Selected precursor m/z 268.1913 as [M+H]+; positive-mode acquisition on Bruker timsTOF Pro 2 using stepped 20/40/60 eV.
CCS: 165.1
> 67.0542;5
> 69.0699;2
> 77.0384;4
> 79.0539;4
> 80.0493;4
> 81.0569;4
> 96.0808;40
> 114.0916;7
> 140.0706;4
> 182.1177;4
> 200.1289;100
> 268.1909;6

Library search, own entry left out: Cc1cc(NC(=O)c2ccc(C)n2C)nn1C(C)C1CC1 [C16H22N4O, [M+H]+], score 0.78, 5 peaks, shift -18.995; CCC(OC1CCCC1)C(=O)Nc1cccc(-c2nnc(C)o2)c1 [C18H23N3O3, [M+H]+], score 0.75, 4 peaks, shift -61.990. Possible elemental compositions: C12H26FNO4 (-2.1 ppm), C15H25NO3 (+2.2 ppm), C10H26ClN5O (+5.4 ppm), C9H26N5O2P (+6.0 ppm), C8H22FN7O2 (+7.9 ppm); 8 CHNOPSFCl formulas within 10 ppm. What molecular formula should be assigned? C15H25NO3. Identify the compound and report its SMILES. CCC(OC1CCCC1)C(=O)N1CC(O)(C2CC2)C1.
